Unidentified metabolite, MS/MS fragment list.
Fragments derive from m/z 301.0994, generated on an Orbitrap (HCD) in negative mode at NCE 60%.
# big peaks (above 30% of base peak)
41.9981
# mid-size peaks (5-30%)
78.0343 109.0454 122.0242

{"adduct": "[M-H]-", "neutral_mass": "302.1067", "precursor_ion": "C16H14FN2O3-", "formula": "C16H15FN2O3", "groups": "carboxylic acid; amide; benzene ring; pyridine; aryl fluoride", "smiles": "N(CCCc1cccc(F)c1)C(=O)c1ccnc(C(=O)O)c1"}
